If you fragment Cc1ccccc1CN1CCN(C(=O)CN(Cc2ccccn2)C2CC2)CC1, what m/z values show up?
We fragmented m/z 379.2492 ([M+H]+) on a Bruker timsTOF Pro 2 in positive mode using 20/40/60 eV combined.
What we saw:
92.0500=0.34 C6H6N+; 105.0705=0.10 C8H9+; 106.0671=0.03 C7H8N+; 117.0578=0.04 C8H7N+; 118.0647=0.03 C8H8N+; 119.0619=0.07 C7H7N2+; 120.0814=0.07 C8H10N+; 130.0657=0.03 C9H8N+; 132.0798=0.10 C9H10N+; 133.0785=0.04 C8H9N2+; 134.0969=0.07 C9H12N+; 161.1077=1.00 C10H13N2+; 163.1233=0.49 C10H15N2+; 189.1025=0.16 C11H13N2O+; 191.1182=0.03 C11H15N2O+; 379.2498=0.33 C23H31N4O+.
CCS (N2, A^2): 202.8
